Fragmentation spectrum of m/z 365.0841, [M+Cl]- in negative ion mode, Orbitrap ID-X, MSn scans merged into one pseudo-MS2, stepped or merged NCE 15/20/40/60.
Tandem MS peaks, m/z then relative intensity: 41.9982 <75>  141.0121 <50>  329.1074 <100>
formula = C16H18N4O2S
fragments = 329.1074 C16H17N4O2S-, 141.0121 C5H5N2OS-, 41.9982 CNO-
diagnostic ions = 41.9982 = cyanate
groups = urea, furan, thiophene, pyrazole
smiles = Cc1cc(C)n(C(CNC(=O)Nc2cccs2)c2ccco2)n1
